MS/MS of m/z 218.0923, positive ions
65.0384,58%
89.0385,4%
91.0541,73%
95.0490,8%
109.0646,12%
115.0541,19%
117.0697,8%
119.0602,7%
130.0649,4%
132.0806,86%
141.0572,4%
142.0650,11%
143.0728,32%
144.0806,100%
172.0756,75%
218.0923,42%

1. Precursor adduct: [M+H]+
2. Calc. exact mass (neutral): 217.0851
3. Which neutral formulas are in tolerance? C11H11N3O2 (-0.5 ppm), C8H15ClF3N (+2.4 ppm), C6H12ClN7 (+3.5 ppm), C6H14F3N3S (-4.7 ppm)
4. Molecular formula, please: C11H11N3O2
5. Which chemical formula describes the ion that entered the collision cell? C11H12N3O2+
6. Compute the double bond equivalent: 8
7. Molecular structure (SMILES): Cc1ccc(-n2nnc(C(=O)O)c2C)cc1
8. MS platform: Orbitrap ID-X, MSn scans merged into one pseudo-MS2
9. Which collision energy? stepped or merged NCE 20/30/40/60
